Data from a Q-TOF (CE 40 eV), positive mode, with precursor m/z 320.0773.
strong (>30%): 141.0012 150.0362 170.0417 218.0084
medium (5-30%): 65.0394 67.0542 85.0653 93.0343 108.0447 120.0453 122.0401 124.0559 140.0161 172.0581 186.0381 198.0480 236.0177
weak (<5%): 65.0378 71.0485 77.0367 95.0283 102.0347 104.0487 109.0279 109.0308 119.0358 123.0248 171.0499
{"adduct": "[M+H]+", "candidate_formulas": "C10H10N9O2P (+1.6 ppm), C13H15F2NO4S (+3.3 ppm), C13H18FNO3S2 (-3.7 ppm), C16H14FNO3S (+6.8 ppm); 65 CHNOPSFCl formulas within 10 ppm", "formula": "C13H15F2NO4S", "fragments": "218.0084 C8H6F2NO2S+, 170.0417 C8H6F2NO+, 140.0161 C6H6NOS+, 122.0401 C7H5FN+, 67.0542 C5H7+", "groups": "amide; sulfone; benzene ring", "smiles": "O=C(Nc1ccc(S(=O)(=O)CC2CCCO2)cc1)C(F)F"}
